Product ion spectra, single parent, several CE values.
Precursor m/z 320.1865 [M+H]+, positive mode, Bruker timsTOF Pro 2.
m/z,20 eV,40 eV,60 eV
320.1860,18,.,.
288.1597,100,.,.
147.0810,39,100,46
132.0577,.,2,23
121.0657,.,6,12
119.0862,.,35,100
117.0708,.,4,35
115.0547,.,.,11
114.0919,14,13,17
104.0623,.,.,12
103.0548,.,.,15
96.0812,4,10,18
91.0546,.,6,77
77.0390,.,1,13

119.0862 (C9H11+) becomes the base peak at high energy, while 288.1597 (C17H22NO3+) holds that role at low energy.
FRAGMENTS: 288.1597 C17H22NO3+, 147.0810 C10H11O+, 132.0577 C9H8O+, 121.0657 C8H9O+, 119.0862 C9H11+, 117.0708 C9H9+, 115.0547 C9H7+, 114.0919 C6H12NO+
FORMULA: C18H25NO4
SMILES: COC1(CO)CCN(C(=O)C2CCc3cc(C)ccc3O2)CC1
NAME: [4-methoxy-1-(6-methyl-3,4-dihydro-2H-1-benzopyran-2-carbonyl)piperidin-4-yl]methanol
